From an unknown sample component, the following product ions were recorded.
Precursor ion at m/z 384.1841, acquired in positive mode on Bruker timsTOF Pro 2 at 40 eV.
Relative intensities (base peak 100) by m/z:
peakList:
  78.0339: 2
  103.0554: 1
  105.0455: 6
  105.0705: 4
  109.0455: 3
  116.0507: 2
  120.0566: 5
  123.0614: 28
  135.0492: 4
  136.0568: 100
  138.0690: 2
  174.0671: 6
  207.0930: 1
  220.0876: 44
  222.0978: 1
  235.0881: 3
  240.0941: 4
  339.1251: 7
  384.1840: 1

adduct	[M+H]+
formula	C20H22FN5O2
name	N-({3-[(dimethylamino)methyl]-4-fluorophenyl}methyl)-3-[3-(pyridin-2-yl)-1,2,4-oxadiazol-5-yl]propanamide
smiles	CN(C)Cc1cc(CNC(=O)CCc2nc(-c3ccccn3)no2)ccc1F
